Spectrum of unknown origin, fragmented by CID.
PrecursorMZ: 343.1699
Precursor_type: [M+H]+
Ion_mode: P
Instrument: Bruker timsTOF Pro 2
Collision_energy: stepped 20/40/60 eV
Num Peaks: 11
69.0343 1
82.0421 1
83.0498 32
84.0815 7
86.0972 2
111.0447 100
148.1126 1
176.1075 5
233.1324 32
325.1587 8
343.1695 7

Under [M+H]+, neutral M equals 343.1699 - 1.0073 = 342.1626 Da.
Formula: C16H26N2O4S, +3.8 ppm, RDBE 5 (one of 54 candidates at 10 ppm).
Explained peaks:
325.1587 C16H25N2O3S+, loss of water (H2O)
233.1324 C10H21N2O2S+, loss of C6H6O2
176.1075 C11H14NO+, loss of C5H13NO3S
111.0447 C6H7O2+, loss of C10H20N2O2S
84.0815 C5H10N+, loss of C11H17NO4S; tetrahydropyridinium (piperidine type)
83.0498 C5H7O+, loss of C11H20N2O3S
We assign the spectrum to N-cyclopentyl-1-{[5-(hydroxymethyl)furan-2-yl]methyl}piperidine-3-sulfonamide, formula C16H26N2O4S, SMILES O=S(=O)(NC1CCCC1)C1CCCN(Cc2ccc(CO)o2)C1.
The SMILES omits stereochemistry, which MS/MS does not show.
